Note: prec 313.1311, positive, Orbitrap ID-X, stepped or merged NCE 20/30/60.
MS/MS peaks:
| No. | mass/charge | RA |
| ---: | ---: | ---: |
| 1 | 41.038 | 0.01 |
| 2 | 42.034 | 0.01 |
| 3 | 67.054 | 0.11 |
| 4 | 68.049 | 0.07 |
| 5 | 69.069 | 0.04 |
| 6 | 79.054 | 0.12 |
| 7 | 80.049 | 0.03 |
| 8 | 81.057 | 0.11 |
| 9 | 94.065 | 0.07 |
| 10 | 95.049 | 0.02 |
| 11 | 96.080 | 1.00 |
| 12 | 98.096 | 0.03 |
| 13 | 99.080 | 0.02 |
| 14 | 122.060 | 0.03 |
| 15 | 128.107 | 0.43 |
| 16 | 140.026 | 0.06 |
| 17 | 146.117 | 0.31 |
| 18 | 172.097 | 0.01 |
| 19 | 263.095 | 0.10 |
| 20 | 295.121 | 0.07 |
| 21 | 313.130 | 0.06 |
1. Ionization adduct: [M+H]+
2. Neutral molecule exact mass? 312.1241
3. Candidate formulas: C15H21ClN2O3 (-0.8 ppm), C12H24O7S (-1.4 ppm), C16H16F4N2 (-3.6 ppm), C15H24Cl2F2 (+4.8 ppm); 18 CHNOPSFCl formulas within 5 ppm
4. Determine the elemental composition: C15H21ClN2O3
5. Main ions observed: 263.095 C14H16ClN2O+, 146.117 C7H16NO2+, 128.107 C7H14NO+, 96.080 C6H10N+, 81.057 C5H7N+, 79.054 C6H7+, 68.049 C4H6N+, 67.054 C5H7+
6. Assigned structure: COCC1(O)CCN(C(=O)Nc2ccc(Cl)cc2C)CC1
